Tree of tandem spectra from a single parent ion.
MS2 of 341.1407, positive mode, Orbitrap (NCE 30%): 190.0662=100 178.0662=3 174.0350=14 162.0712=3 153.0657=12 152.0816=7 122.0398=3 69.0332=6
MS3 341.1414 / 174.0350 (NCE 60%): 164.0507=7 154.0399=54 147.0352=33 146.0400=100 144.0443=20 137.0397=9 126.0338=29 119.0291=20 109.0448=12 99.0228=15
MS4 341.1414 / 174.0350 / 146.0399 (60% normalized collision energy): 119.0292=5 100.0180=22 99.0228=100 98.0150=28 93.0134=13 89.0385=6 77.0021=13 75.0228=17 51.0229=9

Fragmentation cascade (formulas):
C18H18FN4O2+, minus C8H13N3O gives C10H5FNO+, minus CO gives C9H5FN+
1. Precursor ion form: [M+H]+
2. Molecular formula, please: C18H17FN4O2
3. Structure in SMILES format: O=C(NCCc1coc(-c2ccc(F)cc2)n1)c1n[nH]c2c1CCC2
